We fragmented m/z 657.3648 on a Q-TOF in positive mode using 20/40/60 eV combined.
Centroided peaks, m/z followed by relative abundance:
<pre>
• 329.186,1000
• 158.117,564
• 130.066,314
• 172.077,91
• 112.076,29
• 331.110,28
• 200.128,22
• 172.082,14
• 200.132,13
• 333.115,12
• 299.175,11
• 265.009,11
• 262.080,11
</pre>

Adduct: [2M+H]+. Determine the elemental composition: C19H24N2O3. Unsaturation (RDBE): 9. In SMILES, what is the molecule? CCOC(=O)C1CCN(C(=O)CCc2c[nH]c3ccccc23)CC1. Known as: ethyl 1-[3-(1H-indol-3-yl)propanoyl]piperidine-4-carboxylate.
